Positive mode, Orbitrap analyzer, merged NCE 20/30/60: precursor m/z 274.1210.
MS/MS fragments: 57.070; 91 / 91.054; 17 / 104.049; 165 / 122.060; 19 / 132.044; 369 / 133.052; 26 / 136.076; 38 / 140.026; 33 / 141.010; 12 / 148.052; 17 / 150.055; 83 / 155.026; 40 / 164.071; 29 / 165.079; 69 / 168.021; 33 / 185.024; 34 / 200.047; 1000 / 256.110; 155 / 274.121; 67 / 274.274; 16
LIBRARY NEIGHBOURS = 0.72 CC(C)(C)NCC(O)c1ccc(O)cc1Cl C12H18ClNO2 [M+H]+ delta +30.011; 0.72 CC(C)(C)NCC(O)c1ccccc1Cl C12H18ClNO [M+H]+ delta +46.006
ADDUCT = [M+H]+
FORMULA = C13H20ClNO3
PRECURSOR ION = C13H21ClNO3+
NEUTRAL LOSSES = H2O (water) to 256.110
DIAGNOSTIC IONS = 57.070 = butyl cation
NAME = 4-(2-(tert-butylamino)-1-hydroxyethyl)-3-chloro-2-methoxyphenol
SMILES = COc1c(O)ccc(C(O)CNC(C)(C)C)c1Cl
